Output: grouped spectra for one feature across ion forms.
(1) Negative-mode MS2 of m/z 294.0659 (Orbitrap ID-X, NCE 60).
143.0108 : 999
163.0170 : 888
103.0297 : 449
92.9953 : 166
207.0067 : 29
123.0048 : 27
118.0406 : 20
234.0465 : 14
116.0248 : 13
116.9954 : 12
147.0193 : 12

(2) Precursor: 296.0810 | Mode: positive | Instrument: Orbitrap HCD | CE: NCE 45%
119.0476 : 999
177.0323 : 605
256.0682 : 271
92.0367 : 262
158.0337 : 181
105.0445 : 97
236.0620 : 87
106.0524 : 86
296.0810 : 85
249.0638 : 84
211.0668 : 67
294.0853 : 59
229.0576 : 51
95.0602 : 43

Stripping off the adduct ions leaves 295.0732 from 294.0659 as [M-H]-, 295.0737 from 296.0810 as [M+H]+.
- Elemental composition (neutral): C14H9F4N3
- Product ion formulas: from the [M-H]- precursor, 163.0170 C7H3F4-, 143.0108 C7H2F3-, 103.0297 C6H3N2-
- What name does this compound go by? 5-({[3-fluoro-5-(trifluoromethyl)phenyl]methyl}amino)pyridine-2-carbonitrile
- Assigned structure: N#Cc1ccc(NCc2cc(F)cc(C(F)(F)F)c2)cn1
